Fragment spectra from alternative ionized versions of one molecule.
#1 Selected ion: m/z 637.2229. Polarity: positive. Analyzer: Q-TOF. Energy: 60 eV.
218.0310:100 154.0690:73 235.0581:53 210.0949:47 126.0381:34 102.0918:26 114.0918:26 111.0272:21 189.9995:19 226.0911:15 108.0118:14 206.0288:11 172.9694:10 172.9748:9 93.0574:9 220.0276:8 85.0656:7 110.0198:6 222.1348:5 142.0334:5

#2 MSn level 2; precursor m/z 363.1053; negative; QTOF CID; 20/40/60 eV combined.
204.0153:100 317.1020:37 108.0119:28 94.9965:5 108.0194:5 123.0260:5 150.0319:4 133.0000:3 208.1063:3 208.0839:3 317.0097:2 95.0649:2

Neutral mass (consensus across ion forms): 318.1078 from 637.2229 as [2M+H]+; 318.1071 from 363.1053 as [M+HCOO]-
1. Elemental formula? C13H22N2O3S2
2. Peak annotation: from the [M+HCOO]- precursor, 317.1020 C13H21N2O3S2-; 204.0153 C7H10NO2S2-; 133.0000 C7H3NS-; 108.0119 C2H6NO2S-; 94.9965 C5H3S-
3. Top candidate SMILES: CN(C)S(=O)(=O)c1ccc(CCNC(=O)C(C)(C)C)s1
